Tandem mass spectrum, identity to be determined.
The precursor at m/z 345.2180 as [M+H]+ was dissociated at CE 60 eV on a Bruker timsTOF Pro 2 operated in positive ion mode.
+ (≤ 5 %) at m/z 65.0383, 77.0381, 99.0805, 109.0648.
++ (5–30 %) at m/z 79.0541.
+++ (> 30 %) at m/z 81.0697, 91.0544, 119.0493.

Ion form [M+H]+; neutral M computed as 345.2180 - 1.0073 = 344.2107.
27 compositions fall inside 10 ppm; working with C20H28N2O3 (+2.1 ppm; RDBE 8).
So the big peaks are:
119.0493 C8H7O+, loss of C12H22N2O2
109.0648 C7H9O+, loss of C13H20N2O2
99.0805 C6H11O+, loss of C14H18N2O2
91.0544 C7H7+, loss of C13H22N2O3
81.0697 C6H9+, loss of C14H20N2O3
79.0541 C6H7+, loss of C14H22N2O3
65.0383 C5H5+, loss of C15H24N2O3
Solution: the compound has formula C20H28N2O3 and SMILES Cc1ccccc1C(=O)NC1CCN(C(=O)C2(O)CCCCC2)CC1.
